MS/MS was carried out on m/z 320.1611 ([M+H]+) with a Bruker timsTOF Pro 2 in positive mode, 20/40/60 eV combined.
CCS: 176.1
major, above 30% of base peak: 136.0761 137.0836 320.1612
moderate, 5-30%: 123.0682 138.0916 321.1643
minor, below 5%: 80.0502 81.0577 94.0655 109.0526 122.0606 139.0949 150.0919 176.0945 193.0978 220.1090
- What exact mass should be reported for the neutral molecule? 319.1532
- Formula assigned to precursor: C16H22N3O4+
- Main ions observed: 138.0916 C8H12NO+, 137.0836 C8H11NO+, 136.0761 C8H10NO+, 123.0682 C7H9NO+, 80.0502 C5H6N+
- Assign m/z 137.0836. C8H11NO+
- Which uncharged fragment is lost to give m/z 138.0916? C8H10N2O3
- Which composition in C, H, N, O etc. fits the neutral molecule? C16H21N3O4
- Rings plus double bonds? 8
- Substructures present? methoxy; pyridine
- Predicted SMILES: CCc1nc(C)ccc1OCc1nnc(C2(OC)CCOC2)o1
